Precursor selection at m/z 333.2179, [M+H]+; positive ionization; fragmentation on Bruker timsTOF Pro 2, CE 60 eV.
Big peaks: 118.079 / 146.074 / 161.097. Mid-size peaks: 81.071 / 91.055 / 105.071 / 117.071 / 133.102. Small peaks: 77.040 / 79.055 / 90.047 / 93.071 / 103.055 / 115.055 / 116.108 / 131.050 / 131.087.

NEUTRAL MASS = 332.2100
PRECURSOR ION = C19H29N2O3+
FRAGMENTS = 161.097 C11H13O+, 146.074 C10H10O+, 118.079 C9H10+
DIAGNOSTIC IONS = 77.040 = phenyl
FORMULA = C19H28N2O3
RDBE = 7
GROUPS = amide, alcohol, benzene ring
SMILES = CC(C)(C)c1ccc(C(=O)NCC(=O)NC2CCCC2CO)cc1
